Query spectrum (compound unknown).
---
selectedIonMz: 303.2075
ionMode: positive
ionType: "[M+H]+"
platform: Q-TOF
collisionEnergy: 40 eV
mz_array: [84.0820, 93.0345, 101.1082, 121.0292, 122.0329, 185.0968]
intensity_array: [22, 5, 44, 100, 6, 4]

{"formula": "C18H26N2O2", "smiles": "NCC1CCN(C(=O)c2ccccc2OC2CCCCC2)C1", "name": "1-{1-[2-(cyclohexyloxy)benzoyl]pyrrolidin-3-yl}methanamine"}
